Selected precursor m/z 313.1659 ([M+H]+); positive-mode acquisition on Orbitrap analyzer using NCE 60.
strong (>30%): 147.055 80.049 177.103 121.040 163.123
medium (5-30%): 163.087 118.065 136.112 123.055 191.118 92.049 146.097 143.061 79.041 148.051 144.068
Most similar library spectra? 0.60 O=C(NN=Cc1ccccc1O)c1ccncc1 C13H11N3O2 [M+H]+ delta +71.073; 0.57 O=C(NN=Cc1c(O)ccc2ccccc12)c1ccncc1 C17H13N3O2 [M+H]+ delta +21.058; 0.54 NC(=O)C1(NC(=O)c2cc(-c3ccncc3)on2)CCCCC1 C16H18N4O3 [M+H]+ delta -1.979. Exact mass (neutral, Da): 312.1586. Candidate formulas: C17H20N4O2 (0.0 ppm), C13H25FO7 (+0.6 ppm), C9H22ClFN8O (-0.9 ppm), C17H28OS2 (+1.5 ppm); 17 CHNOPSFCl formulas within 5 ppm. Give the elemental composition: C17H20N4O2. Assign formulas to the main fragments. 177.103 C10H13N2O+; 163.123 C10H15N2+; 147.055 C8H7N2O+; 121.040 C6H5N2O+; 80.049 C5H6N+. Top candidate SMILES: CCN(CC)c1ccc(C=NNC(=O)c2ccncc2)c(O)c1.
